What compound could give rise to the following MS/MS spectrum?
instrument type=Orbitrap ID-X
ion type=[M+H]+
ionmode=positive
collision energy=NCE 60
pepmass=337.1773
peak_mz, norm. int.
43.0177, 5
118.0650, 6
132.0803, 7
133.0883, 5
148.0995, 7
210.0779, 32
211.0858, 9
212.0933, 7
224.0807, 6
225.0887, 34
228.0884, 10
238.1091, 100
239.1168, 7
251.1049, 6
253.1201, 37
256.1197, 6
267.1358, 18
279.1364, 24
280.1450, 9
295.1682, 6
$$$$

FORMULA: C18H20N6O
SMILES: CCn1cnc2c(Nc3ccc(N(C(C)=O)C4CC4)cc3)ncnc21
